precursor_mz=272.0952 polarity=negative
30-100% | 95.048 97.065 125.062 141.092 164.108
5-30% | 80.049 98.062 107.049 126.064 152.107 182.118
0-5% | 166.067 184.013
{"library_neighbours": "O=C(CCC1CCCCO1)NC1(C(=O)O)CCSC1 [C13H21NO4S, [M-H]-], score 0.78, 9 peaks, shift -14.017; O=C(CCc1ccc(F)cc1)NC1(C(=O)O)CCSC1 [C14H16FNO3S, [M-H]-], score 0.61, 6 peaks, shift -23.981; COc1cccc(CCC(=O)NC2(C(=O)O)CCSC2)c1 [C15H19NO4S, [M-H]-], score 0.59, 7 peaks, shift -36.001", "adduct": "[M-H]-", "formula": "C12H19NO4S", "fragments": "182.118 C10H16NO2-, 164.108 C10H14NO-, 152.107 C9H14NO-, 125.062 C7H9O2-, 107.049 C7H7O-, 97.065 C6H9O-, 95.048 C6H7O-, 80.049 C5H6N-", "rdbe": "4", "smiles": "O=C(CC1CCCCO1)NC1(C(=O)O)CCSC1", "instrument": "Bruker timsTOF Pro 2", "collision_energy": "60 eV", "ccs": "182.5"}
